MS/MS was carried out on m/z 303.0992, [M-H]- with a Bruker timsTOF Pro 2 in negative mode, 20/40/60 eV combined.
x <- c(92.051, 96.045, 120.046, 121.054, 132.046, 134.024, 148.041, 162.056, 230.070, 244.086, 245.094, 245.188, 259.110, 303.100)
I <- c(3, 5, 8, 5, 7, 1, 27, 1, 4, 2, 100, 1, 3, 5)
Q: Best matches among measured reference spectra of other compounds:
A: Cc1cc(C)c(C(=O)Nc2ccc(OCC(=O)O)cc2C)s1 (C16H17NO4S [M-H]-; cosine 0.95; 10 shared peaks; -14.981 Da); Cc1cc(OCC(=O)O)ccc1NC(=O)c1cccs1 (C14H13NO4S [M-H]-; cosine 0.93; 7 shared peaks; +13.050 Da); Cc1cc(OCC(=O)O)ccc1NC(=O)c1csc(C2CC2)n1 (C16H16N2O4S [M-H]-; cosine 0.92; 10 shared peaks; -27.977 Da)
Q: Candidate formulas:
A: C8H22ClN4O4P (-0.8 ppm), C15H16N2O5 (+1.8 ppm), C13H18F2N2O2S (+2.5 ppm), C14H19F2O3P (+8.2 ppm), C13H15F3N2O3 (+9.9 ppm); 49 CHNOPSFCl formulas within 10 ppm
Q: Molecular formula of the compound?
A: C15H16N2O5
Q: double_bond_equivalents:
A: 9
Q: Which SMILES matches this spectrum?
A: C(=O)(O)COc1ccc(NC(=O)c2oc(C)nc2C)c(C)c1
